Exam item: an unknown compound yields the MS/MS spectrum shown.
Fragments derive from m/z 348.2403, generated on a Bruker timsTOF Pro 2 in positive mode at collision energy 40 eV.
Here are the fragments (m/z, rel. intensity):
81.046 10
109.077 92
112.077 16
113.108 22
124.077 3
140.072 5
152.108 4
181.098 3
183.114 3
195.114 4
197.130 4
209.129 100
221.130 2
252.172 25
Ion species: [M+H]+. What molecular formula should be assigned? C18H29N5O2. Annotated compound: 1-{4-[(1-ethyl-1H-imidazol-2-yl)methyl]-1,4-diazepane-1-carbonyl}-N-methylcyclobutane-1-carboxamide. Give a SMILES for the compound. C1CCC1(C(=O)NC)C(=O)N1CCCN(Cc2nccn2CC)CC1.
